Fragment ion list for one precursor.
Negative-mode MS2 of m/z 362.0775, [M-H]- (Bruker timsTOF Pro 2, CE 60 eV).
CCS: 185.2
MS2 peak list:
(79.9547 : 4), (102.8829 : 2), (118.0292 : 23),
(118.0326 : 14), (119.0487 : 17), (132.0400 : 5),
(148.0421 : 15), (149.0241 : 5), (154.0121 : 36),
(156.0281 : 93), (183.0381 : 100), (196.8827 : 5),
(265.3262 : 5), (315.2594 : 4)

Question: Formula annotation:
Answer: C17H12F3N3O3
Question: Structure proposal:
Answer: O=C(Cc1noc2ccccc12)NCC(=O)Nc1ccc(F)c(F)c1F
